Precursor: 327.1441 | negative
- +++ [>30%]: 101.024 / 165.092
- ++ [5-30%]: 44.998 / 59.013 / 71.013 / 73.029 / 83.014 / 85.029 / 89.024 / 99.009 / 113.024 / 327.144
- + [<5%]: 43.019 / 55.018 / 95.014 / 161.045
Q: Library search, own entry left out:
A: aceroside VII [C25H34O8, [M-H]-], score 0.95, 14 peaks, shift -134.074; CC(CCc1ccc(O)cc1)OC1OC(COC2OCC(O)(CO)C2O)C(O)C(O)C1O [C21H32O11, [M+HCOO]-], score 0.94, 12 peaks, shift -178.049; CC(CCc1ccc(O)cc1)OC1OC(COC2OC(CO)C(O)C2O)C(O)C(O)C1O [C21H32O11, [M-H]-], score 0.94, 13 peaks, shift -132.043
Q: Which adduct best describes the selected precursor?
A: [M-H]-
Q: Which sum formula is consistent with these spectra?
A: C16H24O7
Q: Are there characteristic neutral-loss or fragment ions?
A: 113.024 = hexuronic-acid or hexose ring fragment; 59.013 = acetate or sugar cross-ring ion
Q: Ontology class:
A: Organooxygen compounds / Carbohydrates and carbohydrate conjugates
Q: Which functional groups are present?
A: alcohol; glycoside; benzene ring
Q: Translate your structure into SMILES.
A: CC(O)CCc1ccc(OC2OC(CO)C(O)C(O)C2O)cc1
Q: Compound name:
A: 4-(3-Hydroxybutyl)phenyl beta-D-glucopyranoside
Q: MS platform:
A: Orbitrap ID-X
Q: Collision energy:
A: NCE 30
